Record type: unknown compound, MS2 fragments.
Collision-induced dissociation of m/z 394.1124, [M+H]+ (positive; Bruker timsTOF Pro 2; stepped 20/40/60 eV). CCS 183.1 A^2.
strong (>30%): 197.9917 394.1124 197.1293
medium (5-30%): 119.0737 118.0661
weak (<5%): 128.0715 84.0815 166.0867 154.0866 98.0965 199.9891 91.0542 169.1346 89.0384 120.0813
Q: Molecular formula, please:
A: C18H24BrN3O2
Q: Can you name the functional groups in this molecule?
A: amide, lactam, secondary amine, benzene ring, pyrrolidine, aryl bromide
Q: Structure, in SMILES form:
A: CNCC1CCN(C(=O)C2CC(=O)N(c3ccc(Br)c(C)c3)C2)C1
Q: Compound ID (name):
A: 1-(4-bromo-3-methylphenyl)-4-{3-[(methylamino)methyl]pyrrolidine-1-carbonyl}pyrrolidin-2-one
